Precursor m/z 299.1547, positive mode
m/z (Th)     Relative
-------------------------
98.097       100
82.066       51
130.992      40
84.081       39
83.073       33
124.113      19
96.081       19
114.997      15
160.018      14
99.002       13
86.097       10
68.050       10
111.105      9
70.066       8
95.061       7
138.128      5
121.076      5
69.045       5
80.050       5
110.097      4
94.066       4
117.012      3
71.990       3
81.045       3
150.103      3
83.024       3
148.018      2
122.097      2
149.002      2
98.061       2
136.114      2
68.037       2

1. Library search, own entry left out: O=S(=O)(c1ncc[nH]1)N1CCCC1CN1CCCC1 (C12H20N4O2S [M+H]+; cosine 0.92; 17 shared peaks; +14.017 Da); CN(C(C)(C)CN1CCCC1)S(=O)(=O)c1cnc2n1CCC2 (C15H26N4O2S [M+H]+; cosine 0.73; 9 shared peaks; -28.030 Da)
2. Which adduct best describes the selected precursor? [M+H]+
3. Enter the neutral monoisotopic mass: 298.1463
4. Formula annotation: C13H22N4O2S
5. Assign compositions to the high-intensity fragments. 130.992 C3H3N2O2S+; 124.113 C8H14N+; 114.997 C3H3N2OS+; 98.097 C6H12N+; 96.081 C6H10N+; 84.081 C5H10N+; 83.073 C5H9N+; 82.066 C5H8N+
6. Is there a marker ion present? 84.081 = tetrahydropyridinium (piperidine type); 70.066 = pyrrolinium (proline/pyrrolidine immonium)
7. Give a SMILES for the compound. O=S(=O)(c1ncc[nH]1)N1CCCC1CN1CCCCC1
8. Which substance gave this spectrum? 1-{[1-(1H-imidazole-2-sulfonyl)pyrrolidin-2-yl]methyl}piperidine
9. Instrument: Bruker timsTOF Pro 2
10. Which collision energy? 60 eV
11. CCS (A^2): 161.5
